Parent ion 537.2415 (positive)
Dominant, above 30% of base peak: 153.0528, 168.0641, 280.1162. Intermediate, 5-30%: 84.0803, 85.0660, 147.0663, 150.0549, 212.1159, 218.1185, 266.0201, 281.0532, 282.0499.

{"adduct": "[2M+Na]+", "formula": "C12H19NO5", "fragments": "280.1162 C12H19NNaO5+; 168.0641 C6H11NNaO3+; 153.0528 C6H10NaO3+", "groups": "carboxylic acid, amide, alcohol, piperidine", "smiles": "C1(O)(C(=O)O)CCCN(C(=O)C2(C)CCCO2)C1", "instrument": "Bruker timsTOF Pro 2", "collision_energy": "60 eV", "ccs": "216.0"}
